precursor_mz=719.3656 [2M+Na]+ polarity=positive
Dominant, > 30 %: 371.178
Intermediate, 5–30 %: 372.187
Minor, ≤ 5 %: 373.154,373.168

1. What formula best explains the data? C19H28N2O2S
2. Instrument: Bruker timsTOF Pro 2
3. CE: 40 eV
4. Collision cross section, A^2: 283.2
